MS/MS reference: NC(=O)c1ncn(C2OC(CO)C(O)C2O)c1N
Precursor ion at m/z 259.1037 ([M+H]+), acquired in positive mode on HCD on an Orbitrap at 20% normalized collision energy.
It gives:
STRONG, 30-100%: [127.061, 128.045, 110.035]
MEDIUM, 5-30%: [181.072]
WEAK, 0-5%: [133.049, 97.028, 242.078, 152.045, 206.057, 57.033]
